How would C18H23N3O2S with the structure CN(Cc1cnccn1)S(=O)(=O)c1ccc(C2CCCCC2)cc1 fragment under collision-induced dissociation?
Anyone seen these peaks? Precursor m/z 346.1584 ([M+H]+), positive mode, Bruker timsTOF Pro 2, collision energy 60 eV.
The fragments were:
strong (>30%): 91.055
medium (5-30%): 77.039 79.055 81.071 93.045 94.053 95.061 105.070 115.055 117.070 122.072 129.070 131.086
weak (<5%): 65.039 81.046 103.055
